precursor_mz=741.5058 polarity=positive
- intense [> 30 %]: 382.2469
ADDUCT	[2M+Na]+
FORMULA	C21H33N3O2
RDBE	7
INSTRUMENT	Bruker timsTOF Pro 2
COLLISION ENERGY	stepped 20/40/60 eV
CCS	283.1
